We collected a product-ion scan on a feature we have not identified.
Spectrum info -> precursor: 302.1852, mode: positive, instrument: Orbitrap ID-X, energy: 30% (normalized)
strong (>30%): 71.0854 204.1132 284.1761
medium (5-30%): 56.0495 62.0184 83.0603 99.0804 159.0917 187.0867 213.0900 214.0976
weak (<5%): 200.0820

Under [M+H]+, neutral M equals 302.1852 - 1.0073 = 301.1779 Da.
Candidates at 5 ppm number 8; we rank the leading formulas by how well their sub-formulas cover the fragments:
C17H23N3O2 -3.7 ppm, 96%
C8H25FN7O2P -4.0 ppm, 91%
C10H20FN9O +1.5 ppm, 68%
Record: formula C17H23N3O2; mass accuracy -3.7 ppm; RDBE 8; chosen by fragment support.
Can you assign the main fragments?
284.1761 C17H22N3O+, loss of water (H2O)
204.1132 C11H14N3O+, loss of C6H10O
99.0804 C6H11O+, loss of C11H13N3O
71.0854 C5H11+, loss of C12H13N3O2
56.0495 C3H6N+, loss of C14H18N2O2
Correct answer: CCCC(C)C(=O)Nc1c(C)n(C)n(-c2ccccc2)c1=O with formula C17H23N3O2
